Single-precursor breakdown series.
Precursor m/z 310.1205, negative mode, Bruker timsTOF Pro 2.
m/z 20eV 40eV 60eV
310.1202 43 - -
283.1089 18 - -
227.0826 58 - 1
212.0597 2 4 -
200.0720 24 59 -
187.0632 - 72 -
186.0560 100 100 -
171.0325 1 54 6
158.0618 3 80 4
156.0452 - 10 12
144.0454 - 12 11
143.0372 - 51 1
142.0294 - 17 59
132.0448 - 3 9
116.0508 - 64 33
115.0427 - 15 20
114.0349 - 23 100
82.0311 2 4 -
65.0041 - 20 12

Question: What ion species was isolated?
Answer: [M-H]-
Question: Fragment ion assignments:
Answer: 283.1089 C16H15N2O3-; 227.0826 C13H11N2O2-; 65.0041 C4HO-
Question: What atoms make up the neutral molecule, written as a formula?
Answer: C17H17N3O3
Question: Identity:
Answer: N-cyclopropyl-6-(2,5-dimethylfuran-3-yl)-3-methyl-[1,2]oxazolo[5,4-b]pyridine-4-carboxamide
Question: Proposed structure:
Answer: Cc1cc(-c2cc(C(=O)NC3CC3)c3c(C)noc3n2)c(C)o1
